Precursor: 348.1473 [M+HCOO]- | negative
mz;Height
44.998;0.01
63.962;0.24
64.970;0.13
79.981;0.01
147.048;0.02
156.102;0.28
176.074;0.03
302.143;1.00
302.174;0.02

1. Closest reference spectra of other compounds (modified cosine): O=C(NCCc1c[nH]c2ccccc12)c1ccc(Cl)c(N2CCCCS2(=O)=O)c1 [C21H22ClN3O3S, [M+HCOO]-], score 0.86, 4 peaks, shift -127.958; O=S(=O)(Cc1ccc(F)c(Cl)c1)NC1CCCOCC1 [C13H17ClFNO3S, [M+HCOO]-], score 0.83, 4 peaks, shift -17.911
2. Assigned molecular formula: C14H25NO4S
3. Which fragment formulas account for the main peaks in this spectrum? 302.143 C14H24NO4S-; 156.102 C8H14NO2-; 63.962 O2S-
4. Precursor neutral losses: CH2O2 (formic acid from the adduct) to 302.143
5. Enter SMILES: O=C(O)CCC1CCCN(S(=O)(=O)CCC2CCC2)C1
6. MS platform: Orbitrap ID-X
7. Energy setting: NCE 15/20/60 merged
